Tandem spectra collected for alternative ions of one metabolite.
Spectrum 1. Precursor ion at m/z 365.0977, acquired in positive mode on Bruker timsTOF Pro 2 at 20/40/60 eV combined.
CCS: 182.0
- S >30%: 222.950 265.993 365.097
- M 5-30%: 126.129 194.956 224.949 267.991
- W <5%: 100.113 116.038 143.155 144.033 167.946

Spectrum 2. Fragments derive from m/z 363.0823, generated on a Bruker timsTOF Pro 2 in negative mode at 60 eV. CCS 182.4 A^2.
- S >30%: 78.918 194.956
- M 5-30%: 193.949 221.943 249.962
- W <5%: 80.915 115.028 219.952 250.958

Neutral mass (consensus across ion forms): 364.0904 from 365.0977 as [M+H]+, 364.0896 from 363.0823 as [M-H]-
Q: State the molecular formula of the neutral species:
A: C16H21BrN4O
Q: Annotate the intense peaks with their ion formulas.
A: from the [M+H]+ precursor, 265.993 C10H9BrN3O+, 222.950 C8H4BrN2O+, 194.956 C7H4BrN2+, 144.033 C8H4N2O+, 126.129 C8H16N+
Q: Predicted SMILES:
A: C(CNC(=O)c1c[nH]c2ncc(Br)cc12)N1CCCC(C)C1
